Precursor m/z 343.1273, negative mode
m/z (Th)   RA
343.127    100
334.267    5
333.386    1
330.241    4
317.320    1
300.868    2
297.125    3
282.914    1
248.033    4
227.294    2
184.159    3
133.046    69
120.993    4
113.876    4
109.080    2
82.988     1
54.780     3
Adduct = [M-H]-
Candidate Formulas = C16H19F3N2O3 (-0.6 ppm), C12H26FN2O4PS (+3.1 ppm), C13H20F4N2O4 (-3.9 ppm); 70 CHNOPSFCl formulas within 10 ppm
Formula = C16H19F3N2O3
Groups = amide, lactam, alcohol, benzene ring, trifluoromethyl
Smiles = CC(C)(O)C(=O)NC1CC(=O)N(Cc2ccccc2C(F)(F)F)C1
Instrument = Bruker timsTOF Pro 2
Collision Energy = 20/40/60 eV combined
Ccs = 185.2
